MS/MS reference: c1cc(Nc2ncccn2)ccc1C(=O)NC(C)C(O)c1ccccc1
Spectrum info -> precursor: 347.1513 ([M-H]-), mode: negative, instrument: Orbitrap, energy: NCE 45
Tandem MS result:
>30%: m/z 169.0639 [C10H7N3-],170.0717 [C10H8N3-],239.0931 [C13H11N4O-]
5-30%: m/z 172.0511,185.0587,196.0873,197.0587 [C11H7N3O-],209.0381,213.0773 [C11H9N4O-],223.0984 [C13H11N4-],241.1089 [C13H13N4O-],347.1500 [C20H19N4O2-]
